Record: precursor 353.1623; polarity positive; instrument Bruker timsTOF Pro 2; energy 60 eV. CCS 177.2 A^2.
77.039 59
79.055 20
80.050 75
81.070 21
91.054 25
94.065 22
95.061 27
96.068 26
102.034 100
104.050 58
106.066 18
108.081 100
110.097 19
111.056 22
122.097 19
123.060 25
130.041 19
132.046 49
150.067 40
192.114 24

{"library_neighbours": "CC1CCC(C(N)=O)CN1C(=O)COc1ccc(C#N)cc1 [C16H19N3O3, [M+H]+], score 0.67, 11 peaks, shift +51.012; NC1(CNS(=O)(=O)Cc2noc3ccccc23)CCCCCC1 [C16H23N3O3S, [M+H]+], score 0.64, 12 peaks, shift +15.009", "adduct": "[M+H]+", "candidate_formulas": "C8H23ClF2N8O3 (+0.1 ppm), C12H26ClN6O2P (+1.9 ppm), C9H18F6N8 (-2.4 ppm), C19H20F4N2 (-3.5 ppm), C19H20N4O3 (+4.2 ppm); 54 CHNOPSFCl formulas within 10 ppm", "formula": "C19H20N4O3", "fragments": "150.067 C7H8N3O+, 132.046 C8H6NO+, 108.081 C7H10N+, 104.050 C7H6N+, 102.034 C7H4N+, 96.068 C5H8N2+, 95.061 C5H7N2+, 77.039 C6H5+", "groups": "amide; nitrile; benzene ring; pyrrolidine", "smiles": "Cc1noc(C23CCCC2CN(C(=O)COc2ccccc2C#N)C3)n1"}
